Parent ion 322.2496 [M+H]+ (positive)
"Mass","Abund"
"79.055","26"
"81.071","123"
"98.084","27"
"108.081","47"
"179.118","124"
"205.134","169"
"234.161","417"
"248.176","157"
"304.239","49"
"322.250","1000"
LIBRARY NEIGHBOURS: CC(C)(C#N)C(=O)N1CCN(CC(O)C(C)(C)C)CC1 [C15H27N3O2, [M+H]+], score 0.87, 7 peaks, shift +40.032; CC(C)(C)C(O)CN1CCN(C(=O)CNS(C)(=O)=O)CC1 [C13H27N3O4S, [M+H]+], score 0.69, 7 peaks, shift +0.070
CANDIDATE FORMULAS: C18H31N3O2 (+2.2 ppm), C16H36NO3P (-3.0 ppm), C17H36ClNO2 (-3.5 ppm), C13H29F2N7 (-9.1 ppm); 10 CHNOPSFCl formulas within 10 ppm
FORMULA: C18H31N3O2
SMILES: CC(C)(C)C(O)CN1CCN(C(=O)C2(C#N)CCCCC2)CC1
INSTRUMENT: Bruker timsTOF Pro 2
COLLISION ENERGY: stepped 20/40/60 eV
CCS: 188.1
